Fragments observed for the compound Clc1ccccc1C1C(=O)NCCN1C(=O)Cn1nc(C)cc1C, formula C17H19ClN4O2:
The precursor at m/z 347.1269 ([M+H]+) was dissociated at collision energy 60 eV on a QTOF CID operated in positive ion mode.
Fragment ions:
strong (>30%): 109.077 [C6H9N2+]
medium (5-30%): 79.055 [C6H7+] 82.066 125.016 [C7H6Cl+]
weak (<5%): 80.050 [C5H6N+] 103.055 140.026 [C7H7ClN+] 147.092 [C9H11N2+]
